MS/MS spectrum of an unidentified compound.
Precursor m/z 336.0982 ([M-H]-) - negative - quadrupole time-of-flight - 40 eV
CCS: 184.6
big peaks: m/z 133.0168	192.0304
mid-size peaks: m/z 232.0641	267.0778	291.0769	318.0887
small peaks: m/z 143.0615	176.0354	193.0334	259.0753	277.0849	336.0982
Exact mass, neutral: 337.1063
Fragment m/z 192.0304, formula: C9H6NO4-
Candidate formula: C18H15N3O4
Q: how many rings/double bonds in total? 13
Detected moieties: ester; amide; phenol; methoxy; benzene ring; imidazole
Putative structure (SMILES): COC(=O)c1ccc(NC(=O)c2cccc(-n3ccnc3)c2)c(O)c1
